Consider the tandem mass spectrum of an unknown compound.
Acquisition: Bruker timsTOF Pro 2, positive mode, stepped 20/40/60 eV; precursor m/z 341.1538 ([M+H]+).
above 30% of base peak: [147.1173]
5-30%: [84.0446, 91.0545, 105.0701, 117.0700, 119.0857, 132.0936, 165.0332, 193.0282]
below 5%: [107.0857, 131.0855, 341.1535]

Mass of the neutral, [M+H]+ basis: 341.1538 - 1.0073 = 340.1465 Da
Of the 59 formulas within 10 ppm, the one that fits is C16H24N2O4S (+2.5 ppm, RDBE 6).
Fragment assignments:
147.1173 C11H15+, loss of C5H10N2O4S
132.0936 C10H12+, loss of C6H13N2O4S
84.0446 C4H6NO+, loss of C12H19NO3S
Structure: Cc1c(C)c(C)c(S(=O)(=O)N2CCOC(C(N)=O)C2)c(C)c1C (C16H24N2O4S).
